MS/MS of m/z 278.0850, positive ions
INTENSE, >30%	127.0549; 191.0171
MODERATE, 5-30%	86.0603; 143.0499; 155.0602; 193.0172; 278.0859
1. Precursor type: [M+H]+
2. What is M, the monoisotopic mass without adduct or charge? 277.0773
3. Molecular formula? C14H15NO3S
4. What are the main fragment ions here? 191.0171 C10H7O2S+, 127.0549 C10H7+, 86.0603 C4H8NO+
5. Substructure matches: sulfonamide; benzene ring; morpholine
6. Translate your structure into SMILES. O=S(=O)(c1cccc2ccccc12)N1CCOCC1
7. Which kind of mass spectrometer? Bruker timsTOF Pro 2
8. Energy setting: 20 eV
9. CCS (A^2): 153.4
